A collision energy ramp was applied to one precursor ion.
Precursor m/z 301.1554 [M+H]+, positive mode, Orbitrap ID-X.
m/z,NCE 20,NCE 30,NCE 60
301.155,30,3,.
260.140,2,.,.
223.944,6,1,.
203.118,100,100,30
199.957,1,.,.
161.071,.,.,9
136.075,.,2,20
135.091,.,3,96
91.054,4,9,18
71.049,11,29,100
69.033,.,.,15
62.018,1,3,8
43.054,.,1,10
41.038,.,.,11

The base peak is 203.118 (C12H15N2O+) when the collision energy is low and 71.049 (C4H7O+) when it is high.
Question: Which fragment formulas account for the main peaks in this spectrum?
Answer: 203.118 C12H15N2O+, 135.091 C8H11N2+, 91.054 C7H7+, 71.049 C4H7O+, 69.033 C4H5O+, 43.054 C3H7+, 41.038 C3H5+
Question: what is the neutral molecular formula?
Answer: C17H20N2O3
Question: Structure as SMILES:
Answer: O=C(Nc1ccc2c(c1)N(C(=O)C1CCCO1)CC2)C1CC1
